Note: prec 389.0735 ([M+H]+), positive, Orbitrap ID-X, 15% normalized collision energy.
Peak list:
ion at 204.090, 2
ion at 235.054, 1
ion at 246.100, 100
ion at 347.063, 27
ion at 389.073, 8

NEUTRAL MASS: 388.0648
FORMULA: C19H17ClN2O3S
FRAGMENTS: 347.063 C17H16ClN2O2S+; 246.100 C13H14N2O3+
NEUTRAL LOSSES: C2H2O (ketene) to 347.063
SMILES: CC(=O)Nc1cccc2c1c(Sc1ccc(Cl)cc1)c(C)n2CC(=O)O
